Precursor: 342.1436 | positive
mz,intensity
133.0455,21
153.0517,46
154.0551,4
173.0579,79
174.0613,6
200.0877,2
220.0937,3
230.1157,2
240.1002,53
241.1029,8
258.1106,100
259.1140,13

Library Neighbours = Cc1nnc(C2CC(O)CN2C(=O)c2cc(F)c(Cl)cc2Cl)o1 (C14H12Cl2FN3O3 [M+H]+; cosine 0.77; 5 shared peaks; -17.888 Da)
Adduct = [M+H]+
Candidate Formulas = C12H28N3O2PS2 (+0.8 ppm), C11H21F6N3S (+0.8 ppm), C16H18F3N3O2 (+3.6 ppm), C18H25ClFNS (-5.0 ppm), C13H25ClFN3O2S (+6.8 ppm); 54 CHNOPSFCl formulas within 10 ppm
Formula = C16H18F3N3O2
Fragments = 258.1106 C13H15F3NO+, 240.1002 C13H13F3N+, 173.0579 C9H8F3+
Rdbe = 8
Smiles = Cc1noc(C2CC(O)CN2CCc2cccc(C(F)(F)F)c2)n1
Instrument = Bruker timsTOF Pro 2
Collision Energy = 40 eV
